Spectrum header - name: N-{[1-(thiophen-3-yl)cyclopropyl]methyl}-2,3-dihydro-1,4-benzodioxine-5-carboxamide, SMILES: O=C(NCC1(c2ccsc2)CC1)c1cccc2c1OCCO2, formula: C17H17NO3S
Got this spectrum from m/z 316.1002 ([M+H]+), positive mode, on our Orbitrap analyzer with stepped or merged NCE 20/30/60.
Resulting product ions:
**STRONG (above 30% of base peak)** 163.039 [C9H7O3+]
**MEDIUM (5-30%)** 107.012 [C6H3O2+]; 107.049 [C7H7O+]; 109.010 [C6H5S+]; 180.065 [C9H10NO3+]; 316.100 [C17H18NO3S+]
**WEAK (below 5%)** 79.054 [C6H7+]; 97.010 [C5H5S+]; 121.028 [C7H5O2+]; 135.044 [C8H7O2+]; 137.042 [C8H9S+]
